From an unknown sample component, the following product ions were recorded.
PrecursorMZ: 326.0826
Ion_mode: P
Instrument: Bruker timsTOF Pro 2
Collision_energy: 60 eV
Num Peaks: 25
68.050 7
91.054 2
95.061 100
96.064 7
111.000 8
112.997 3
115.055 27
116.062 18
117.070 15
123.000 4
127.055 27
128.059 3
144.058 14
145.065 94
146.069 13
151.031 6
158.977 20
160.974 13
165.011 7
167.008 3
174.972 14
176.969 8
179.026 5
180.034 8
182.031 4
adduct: [M+H]+
formula: C15H17Cl2N3O
smiles: Cn1cnc(CNC2CCCOc3c2ccc(Cl)c3Cl)c1
name: 8,9-dichloro-N-[(1-methyl-1H-imidazol-4-yl)methyl]-2,3,4,5-tetrahydro-1-benzoxepin-5-amine
